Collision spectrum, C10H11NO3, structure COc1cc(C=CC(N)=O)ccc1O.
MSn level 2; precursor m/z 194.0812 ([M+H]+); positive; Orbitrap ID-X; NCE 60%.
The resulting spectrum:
<mz>44.0130 78.0462 89.0383 91.0540 106.0412 117.0334 134.0361 149.0596</mz>
<intensity>4 15 100 13 7 35 13 4</intensity>
<ion>"CH2NO+" "C6H6+" "C7H5+" "C7H7+" "C7H6O+" "C8H5O+" "C8H6O2+" "C9H9O2+"</ion>
